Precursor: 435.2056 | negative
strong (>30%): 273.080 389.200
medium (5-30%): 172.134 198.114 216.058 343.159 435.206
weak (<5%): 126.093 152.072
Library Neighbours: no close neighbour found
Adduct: [M+HCOO]-
Formula: C20H27FN4O3
Fragments: 389.200 C20H26FN4O3-; 343.159 C18H20FN4O2-; 273.080 C13H10FN4O2-; 216.058 C11H7FN3O-; 198.114 C10H16NO3-; 172.134 C9H18NO2-; 152.072 C8H10NO2-; 126.093 C7H12NO-
Rdbe: 9
Groups: alcohol; urea; benzene ring; imidazole; aryl fluoride
Name: 3-[(3-ethoxy-1-hydroxy-2,2-dimethylcyclobutyl)methyl]-1-{[3-fluoro-4-(1H-imidazol-1-yl)phenyl]methyl}urea
Smiles: CCOC1CC(O)(CNC(=O)NCc2ccc(-n3ccnc3)c(F)c2)C1(C)C
Instrument: Bruker timsTOF Pro 2
Collision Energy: 20 eV
Ccs: 209.6
